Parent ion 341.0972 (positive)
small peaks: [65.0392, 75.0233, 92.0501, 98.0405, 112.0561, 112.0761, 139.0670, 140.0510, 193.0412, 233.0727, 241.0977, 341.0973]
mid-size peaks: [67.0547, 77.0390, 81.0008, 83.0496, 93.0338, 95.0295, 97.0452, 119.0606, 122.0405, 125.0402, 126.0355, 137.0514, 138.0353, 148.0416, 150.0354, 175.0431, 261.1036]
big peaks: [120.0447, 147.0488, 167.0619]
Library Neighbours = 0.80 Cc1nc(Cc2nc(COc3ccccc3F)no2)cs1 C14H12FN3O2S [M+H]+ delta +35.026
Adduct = [M+H]+
Formula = C15H17FN2O4S
Fragments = 261.1036 C14H14FN2O2+; 167.0619 C8H8FN2O+; 147.0488 C6H11O2S+; 120.0447 C7H6NO+; 95.0295 C6H4F+; 93.0338 C6H5O+; 81.0008 CH5O2S+; 67.0547 C5H7+
Rdbe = 8
Smiles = CS(=O)(=O)CC1(Cc2nc(COc3ccccc3F)no2)CC1
Instrument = Bruker timsTOF Pro 2
Collision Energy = 20/40/60 eV combined
Ccs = 171.2
